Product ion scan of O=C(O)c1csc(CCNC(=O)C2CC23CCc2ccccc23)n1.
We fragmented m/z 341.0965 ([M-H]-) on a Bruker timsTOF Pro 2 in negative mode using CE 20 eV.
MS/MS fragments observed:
over 30%: 297.1059 [C17H17N2OS-]
5 to 30%: 115.0549 [C9H7-] 127.0334 [C5H7N2S-] 169.0427 [C7H9N2OS-] 186.0937 [C12H12NO-] 210.0913
up to 5%: 127.0287 167.0283 [C7H7N2OS-]
